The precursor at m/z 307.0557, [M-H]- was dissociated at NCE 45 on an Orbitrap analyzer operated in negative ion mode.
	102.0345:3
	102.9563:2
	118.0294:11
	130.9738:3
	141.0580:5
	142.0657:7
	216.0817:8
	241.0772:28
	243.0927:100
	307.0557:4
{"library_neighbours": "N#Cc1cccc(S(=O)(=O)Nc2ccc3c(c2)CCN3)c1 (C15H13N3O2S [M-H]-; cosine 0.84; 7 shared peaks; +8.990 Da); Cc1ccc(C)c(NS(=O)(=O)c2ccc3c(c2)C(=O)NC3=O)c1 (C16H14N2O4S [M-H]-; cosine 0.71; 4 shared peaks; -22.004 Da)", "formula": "C17H12N2O2S", "fragments": "142.0657 C10H8N-; 141.0580 C10H7N-; 102.0345 C7H4N-", "rdbe": "13", "smiles": "O=S(=O)(Nc1cccc2ccccc12)c1ccc(C#N)cc1", "name": "4-cyano-N-(1-naphthyl)benzenesulfonamide"}
